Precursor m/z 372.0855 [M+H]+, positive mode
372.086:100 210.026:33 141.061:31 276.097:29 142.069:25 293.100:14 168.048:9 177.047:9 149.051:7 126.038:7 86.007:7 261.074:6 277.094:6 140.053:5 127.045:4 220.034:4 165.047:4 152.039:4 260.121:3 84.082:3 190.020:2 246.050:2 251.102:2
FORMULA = C15H18FN3O3S2
PRECURSOR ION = C15H19FN3O3S2+
FRAGMENTS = 293.100 C14H16FN3OS+, 276.097 C14H15FN3S+, 168.048 C8H10NOS+, 142.069 C7H12NS+, 141.061 C7H11NS+
GROUPS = amide; aniline nitrogen; sulfonamide; benzene ring; thiazole; aryl fluoride
SMILES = CC(C)(C)c1ncc(C(=O)Nc2ccc(F)cc2NS(C)(=O)=O)s1
INSTRUMENT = Bruker timsTOF Pro 2
COLLISION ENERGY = 20/40/60 eV combined
CCS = 187.6
